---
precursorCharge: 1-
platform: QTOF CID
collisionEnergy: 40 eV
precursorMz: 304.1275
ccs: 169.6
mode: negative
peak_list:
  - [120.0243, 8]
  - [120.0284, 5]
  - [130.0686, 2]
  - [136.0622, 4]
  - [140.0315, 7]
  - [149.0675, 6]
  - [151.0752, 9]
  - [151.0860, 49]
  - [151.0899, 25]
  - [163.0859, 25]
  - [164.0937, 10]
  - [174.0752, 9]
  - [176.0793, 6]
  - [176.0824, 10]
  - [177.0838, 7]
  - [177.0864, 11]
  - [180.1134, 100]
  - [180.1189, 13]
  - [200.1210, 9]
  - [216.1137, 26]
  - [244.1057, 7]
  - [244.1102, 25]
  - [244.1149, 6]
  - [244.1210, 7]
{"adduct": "[M-H]-", "formula": "C13H18F3N3O2", "rdbe": "5", "smiles": "CCc1n[nH]c(=O)c(CNC(=O)C(C)C(F)(F)F)c1CC", "name": "N-[(5,6-diethyl-3-oxo-2,3-dihydropyridazin-4-yl)methyl]-3,3,3-trifluoro-2-methylpropanamide"}
